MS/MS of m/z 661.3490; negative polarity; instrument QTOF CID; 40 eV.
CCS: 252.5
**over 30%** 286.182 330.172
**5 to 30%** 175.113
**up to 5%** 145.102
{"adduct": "[2M-H]-", "neutral_mass": "331.1784", "formula": "C19H25NO4", "precursor_ion": "C38H49N2O8-", "fragments": "330.172 C19H24NO4-; 286.182 C18H24NO2-; 175.113 C12H15O-", "smiles": "Cc1ccccc1C1(C(=O)N2CCCC2CC(=O)O)CCOCC1"}
